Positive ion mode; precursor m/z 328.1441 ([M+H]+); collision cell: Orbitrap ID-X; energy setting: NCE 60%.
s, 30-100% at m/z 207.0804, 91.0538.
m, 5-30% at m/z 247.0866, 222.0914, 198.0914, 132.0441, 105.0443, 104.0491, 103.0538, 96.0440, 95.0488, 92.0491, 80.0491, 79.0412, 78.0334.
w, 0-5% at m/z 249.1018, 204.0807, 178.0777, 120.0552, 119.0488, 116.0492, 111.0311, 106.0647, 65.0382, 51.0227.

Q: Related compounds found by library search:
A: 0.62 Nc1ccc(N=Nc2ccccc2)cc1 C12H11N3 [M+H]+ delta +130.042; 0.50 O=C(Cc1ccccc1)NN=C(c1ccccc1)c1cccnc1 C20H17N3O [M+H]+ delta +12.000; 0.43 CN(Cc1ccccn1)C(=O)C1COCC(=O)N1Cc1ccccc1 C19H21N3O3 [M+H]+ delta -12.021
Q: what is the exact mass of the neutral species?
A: 327.1372
Q: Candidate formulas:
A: C21H17N3O (-1.0 ppm), C8H22ClN9OS (+3.6 ppm), C14H14FN9 (+3.7 ppm), C9H20F2N7O2P (-4.9 ppm); 22 CHNOPSFCl formulas within 5 ppm
Q: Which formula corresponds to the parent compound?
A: C21H17N3O
Q: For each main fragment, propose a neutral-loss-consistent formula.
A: 207.0804 C15H11O+; 105.0443 C6H5N2+; 104.0491 C7H6N+; 91.0538 C7H7+; 79.0412 C5H5N+
Q: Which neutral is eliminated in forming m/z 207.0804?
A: C6H7N3
Q: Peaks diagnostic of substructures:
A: 91.0538 = benzyl/tropylium
Q: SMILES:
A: c1ccc(C2=NN3C(C2)c2ccccc2OC3c2cccnc2)cc1
